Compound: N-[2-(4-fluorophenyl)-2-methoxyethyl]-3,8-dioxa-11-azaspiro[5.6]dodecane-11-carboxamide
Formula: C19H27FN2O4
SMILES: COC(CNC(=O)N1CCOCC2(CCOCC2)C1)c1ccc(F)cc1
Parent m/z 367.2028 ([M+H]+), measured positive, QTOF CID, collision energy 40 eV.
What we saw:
S >30%: 79.055 81.071 93.071 109.066 111.081 172.134 198.114. M 5-30%: 74.061 77.039 83.050 83.086 88.040 91.055 95.087 100.040 170.118.
CCS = 181.4
